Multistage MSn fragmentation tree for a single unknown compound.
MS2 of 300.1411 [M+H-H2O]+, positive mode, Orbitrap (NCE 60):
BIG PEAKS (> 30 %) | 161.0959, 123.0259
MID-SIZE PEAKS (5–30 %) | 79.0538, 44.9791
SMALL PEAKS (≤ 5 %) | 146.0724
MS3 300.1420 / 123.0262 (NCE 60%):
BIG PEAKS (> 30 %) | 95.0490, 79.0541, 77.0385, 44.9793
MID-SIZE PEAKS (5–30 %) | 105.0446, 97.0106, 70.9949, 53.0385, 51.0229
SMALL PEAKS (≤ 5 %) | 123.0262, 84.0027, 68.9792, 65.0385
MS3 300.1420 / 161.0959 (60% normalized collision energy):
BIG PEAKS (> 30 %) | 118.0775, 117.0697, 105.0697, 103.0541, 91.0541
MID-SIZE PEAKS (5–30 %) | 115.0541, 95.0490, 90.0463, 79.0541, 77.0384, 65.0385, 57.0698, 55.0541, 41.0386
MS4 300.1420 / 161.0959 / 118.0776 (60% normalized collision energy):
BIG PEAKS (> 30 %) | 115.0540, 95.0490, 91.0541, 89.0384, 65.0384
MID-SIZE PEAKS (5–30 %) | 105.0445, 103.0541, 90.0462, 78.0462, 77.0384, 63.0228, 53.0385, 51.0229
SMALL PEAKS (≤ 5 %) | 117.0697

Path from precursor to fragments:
C18H22NOS+, minus C11H15NO gives C7H7S+
C18H22NOS+, minus C7H9NS gives C11H13O+, minus C2H3O gives C9H10+
- Proposed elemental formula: C18H23NO2S
- Please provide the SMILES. CC(C)(C)c1ccc(C(=O)NCCC(O)c2cccs2)cc1
